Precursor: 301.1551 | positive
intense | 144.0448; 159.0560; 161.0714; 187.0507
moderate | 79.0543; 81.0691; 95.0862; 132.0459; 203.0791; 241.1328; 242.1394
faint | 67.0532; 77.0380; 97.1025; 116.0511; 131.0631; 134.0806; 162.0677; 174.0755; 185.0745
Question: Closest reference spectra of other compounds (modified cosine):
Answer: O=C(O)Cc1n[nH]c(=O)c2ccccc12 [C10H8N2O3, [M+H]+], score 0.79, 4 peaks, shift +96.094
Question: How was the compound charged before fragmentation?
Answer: [M+H]+
Question: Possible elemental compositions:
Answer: C17H20N2O3 (+1.4 ppm), C12H23F3N2OS (-1.7 ppm), C17H23ClF2 (+7.3 ppm), C17H20F4 (-7.6 ppm), C12H26F2N2S2 (-9.1 ppm); 33 CHNOPSFCl formulas within 10 ppm
Question: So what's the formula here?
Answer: C17H20N2O3
Question: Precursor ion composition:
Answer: C17H21N2O3+
Question: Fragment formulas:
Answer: 187.0507 C10H7N2O2+, 161.0714 C9H9N2O+, 159.0560 C9H7N2O+, 144.0448 C9H6NO+, 132.0459 C8H6NO+, 95.0862 C7H11+, 81.0691 C6H9+, 79.0543 C6H7+
Question: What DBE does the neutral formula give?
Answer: 9
Question: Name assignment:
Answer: 2-(1-hydroxycyclohexyl)-N-[3-(1,3-oxazol-2-yl)phenyl]acetamide
Question: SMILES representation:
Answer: O=C(CC1(O)CCCCC1)Nc1cccc(-c2ncco2)c1
Question: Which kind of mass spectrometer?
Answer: Bruker timsTOF Pro 2
Question: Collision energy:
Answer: 40 eV
Question: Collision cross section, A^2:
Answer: 245.4
